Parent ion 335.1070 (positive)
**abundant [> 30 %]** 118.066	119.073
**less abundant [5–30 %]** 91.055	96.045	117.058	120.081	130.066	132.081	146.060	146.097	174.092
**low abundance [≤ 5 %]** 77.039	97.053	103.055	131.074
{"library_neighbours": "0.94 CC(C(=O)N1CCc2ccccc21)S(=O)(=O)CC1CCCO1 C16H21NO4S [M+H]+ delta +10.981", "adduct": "[M+H]+", "candidate_formulas": "C16H18N2O4S (+3.0 ppm), C11H25Cl2N2O3P (+5.2 ppm), C11H16F2N6O2S (-7.9 ppm), C12H11F5N6 (+9.5 ppm), C19H12F2N4 (-9.8 ppm); 90 CHNOPSFCl formulas within 10 ppm", "formula": "C16H18N2O4S", "fragments": "174.092 C11H12NO+; 120.081 C8H10N+; 119.073 C8H9N+; 118.066 C8H8N+; 91.055 C7H7+", "smiles": "Cc1cc(CS(=O)(=O)C(C)C(=O)N2CCc3ccccc32)no1", "instrument": "Bruker timsTOF Pro 2", "collision_energy": "60 eV", "ccs": "170.8"}
